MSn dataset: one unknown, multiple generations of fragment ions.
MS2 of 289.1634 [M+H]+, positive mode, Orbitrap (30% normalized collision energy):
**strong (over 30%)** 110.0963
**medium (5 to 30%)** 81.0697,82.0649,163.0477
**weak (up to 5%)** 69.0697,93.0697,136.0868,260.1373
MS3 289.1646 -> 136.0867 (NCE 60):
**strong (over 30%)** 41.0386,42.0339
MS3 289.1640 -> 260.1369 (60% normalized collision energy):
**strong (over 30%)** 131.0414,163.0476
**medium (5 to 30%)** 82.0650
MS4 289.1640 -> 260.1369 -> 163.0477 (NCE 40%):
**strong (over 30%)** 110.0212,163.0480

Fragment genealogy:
C13H20F3N4+ -(C6H10F3N)-> C7H10N3+
C13H20F3N4+ -(CH3N)-> C12H17F3N3+ -(C6H11N)-> C6H6F3N2+
Question: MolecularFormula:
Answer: C13H19F3N4
Question: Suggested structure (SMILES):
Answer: Cn1nc(C(F)(F)F)cc1CNC1CCNC12CCC2
